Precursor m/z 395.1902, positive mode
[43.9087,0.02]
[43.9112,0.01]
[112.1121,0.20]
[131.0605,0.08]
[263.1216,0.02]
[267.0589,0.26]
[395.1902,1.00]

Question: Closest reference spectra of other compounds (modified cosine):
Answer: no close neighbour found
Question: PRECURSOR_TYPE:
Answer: [M+H]+
Question: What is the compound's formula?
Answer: C22H26N4OS
Question: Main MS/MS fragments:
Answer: 267.0589 C15H11N2OS+, 131.0605 C8H7N2+, 112.1121 C7H14N+
Question: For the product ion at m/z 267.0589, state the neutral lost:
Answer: C7H16N2
Question: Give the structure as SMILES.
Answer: CN1CCC(CNC(=O)c2ccccc2SCc2cn3ccccc3n2)CC1
Question: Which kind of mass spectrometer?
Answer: Orbitrap ID-X
Question: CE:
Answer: NCE 20
